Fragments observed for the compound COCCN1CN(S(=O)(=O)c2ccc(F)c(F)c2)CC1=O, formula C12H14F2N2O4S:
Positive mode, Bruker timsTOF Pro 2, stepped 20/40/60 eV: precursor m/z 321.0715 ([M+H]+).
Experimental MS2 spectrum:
# strong, over 30%
88.076 [C4H10NO+] 111.056 [C5H7N2O+] 113.020 [C6H3F2+] 127.087 [C6H11N2O+] 289.045 [C11H11F2N2O3S+]
# medium, 5 to 30%
85.053 [C4H7NO+] 141.026 176.982 [C6H3F2O2S+] 321.072 [C12H15F2N2O4S+]
# weak, up to 5%
85.040 [C3H5N2O+] 206.009 [C7H6F2NO2S+]
CCS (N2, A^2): 166.9
